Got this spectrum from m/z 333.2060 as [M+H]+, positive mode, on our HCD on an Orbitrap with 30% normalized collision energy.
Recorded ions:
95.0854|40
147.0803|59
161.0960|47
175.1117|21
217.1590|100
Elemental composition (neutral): C20H28O4
SMILES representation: CC(=CCO)C(=O)OC1CCC2=CC(=O)C(=C(C)C)CC2(C)C1C
